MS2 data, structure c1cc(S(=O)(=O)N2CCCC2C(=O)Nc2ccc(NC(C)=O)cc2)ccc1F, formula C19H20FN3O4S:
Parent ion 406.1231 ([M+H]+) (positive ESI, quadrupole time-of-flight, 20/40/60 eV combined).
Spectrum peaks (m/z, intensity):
strong (>30%): 95.0293 [C6H4F+] 158.9918 [C6H4FO2S+] 228.0495 [C10H11FNO2S+]
medium (5-30%): 230.0467 406.1231 [C19H21FN3O4S+]
weak (<5%): 75.0230 [C6H3+] 123.0357 160.9885
CCS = 198.6
